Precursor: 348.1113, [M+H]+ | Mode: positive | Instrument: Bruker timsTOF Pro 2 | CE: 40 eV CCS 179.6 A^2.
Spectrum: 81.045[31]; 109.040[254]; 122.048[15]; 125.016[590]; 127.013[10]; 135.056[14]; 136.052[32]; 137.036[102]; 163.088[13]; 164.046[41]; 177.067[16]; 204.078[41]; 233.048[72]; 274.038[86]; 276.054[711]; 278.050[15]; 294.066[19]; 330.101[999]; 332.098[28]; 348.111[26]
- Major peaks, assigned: 330.101 C17H17ClN3O2+; 276.054 C13H11ClN3O2+; 274.038 C13H9ClN3O2+; 233.048 C12H10ClN2O+; 164.046 C7H6N3O2+; 125.016 C7H6Cl+; 109.040 C5H5N2O+; 81.045 C4H5N2+
- Informative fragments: 125.016 = chlorobenzyl
- Determine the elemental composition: C17H18ClN3O3
- Substructures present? carboxylic acid; amide; benzene ring; pyrazole; aryl chloride
- Write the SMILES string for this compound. c1(C(=O)O)cc(C(=O)N(Cc2ccccc2Cl)CC2CC2)n(C)n1
